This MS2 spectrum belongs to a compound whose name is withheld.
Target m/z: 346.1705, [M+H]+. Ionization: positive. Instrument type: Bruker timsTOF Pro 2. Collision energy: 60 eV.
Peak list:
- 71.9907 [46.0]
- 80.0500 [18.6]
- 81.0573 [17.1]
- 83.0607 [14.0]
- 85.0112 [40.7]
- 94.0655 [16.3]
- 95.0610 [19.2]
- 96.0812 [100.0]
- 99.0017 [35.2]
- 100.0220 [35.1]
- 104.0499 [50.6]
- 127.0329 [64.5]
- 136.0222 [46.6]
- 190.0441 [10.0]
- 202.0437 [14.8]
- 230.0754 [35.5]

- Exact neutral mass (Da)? 345.1623
- From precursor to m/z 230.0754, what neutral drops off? C5H12N2O
- Elemental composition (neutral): C17H23N5OS
- Rings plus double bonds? 9
- Proposed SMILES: CN(C)C(=O)CN1CCC(Nc2nc(-c3ccccc3)ns2)CC1
